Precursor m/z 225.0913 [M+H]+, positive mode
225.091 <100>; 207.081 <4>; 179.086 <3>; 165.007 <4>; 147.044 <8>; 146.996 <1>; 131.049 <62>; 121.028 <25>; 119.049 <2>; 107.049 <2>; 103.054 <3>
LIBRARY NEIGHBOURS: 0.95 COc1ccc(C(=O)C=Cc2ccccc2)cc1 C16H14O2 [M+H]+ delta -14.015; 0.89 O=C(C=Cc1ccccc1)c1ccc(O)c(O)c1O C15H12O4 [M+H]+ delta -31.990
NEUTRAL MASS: 224.0837
FORMULA: C15H12O2
FRAGMENTS: 207.081 C15H11O+; 147.044 C9H7O2+; 131.049 C9H7O+; 121.028 C7H5O2+
CLASS: Linear 1,3-diarylpropanoids / Chalcones and dihydrochalcones
SMILES: c1(C=CC(=O)c2ccc(O)cc2)ccccc1
NAME: 4'-Hydroxychalcone
INSTRUMENT: Orbitrap ID-X
COLLISION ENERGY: NCE 20
